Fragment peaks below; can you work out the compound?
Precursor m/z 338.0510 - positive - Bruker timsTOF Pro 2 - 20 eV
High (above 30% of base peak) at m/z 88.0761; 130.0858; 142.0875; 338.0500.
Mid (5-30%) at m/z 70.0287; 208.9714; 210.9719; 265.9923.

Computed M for [M+H]+: 338.0510 - 1.0073 = 337.0437
The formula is C14H16BrN3O2 (+3.4 ppm, RDBE 8).
Breaking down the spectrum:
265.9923 C10H9BrN3O+, loss of C4H8O
208.9714 C8H6BrN2+, loss of C6H11NO2
142.0875 C7H12NO2+, loss of C7H5BrN2
130.0858 C6H12NO2+, loss of C8H5BrN2
88.0761 C4H10NO+, loss of C10H7BrN2O
70.0287 C3H4NO+, loss of C11H13BrN2O
Each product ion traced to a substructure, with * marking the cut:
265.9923 *N(*)C(=O)CCNc1cccc(Br)c1C#N
208.9714 *CNc1cccc(Br)c1C#N
142.0875 *CCC(=O)N1CCOCC1
130.0858 *CC(=O)N1CCOCC1
Assigned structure N#Cc1c(Br)cccc1NCCC(=O)N1CCOCC1; molecular formula C14H16BrN3O2.
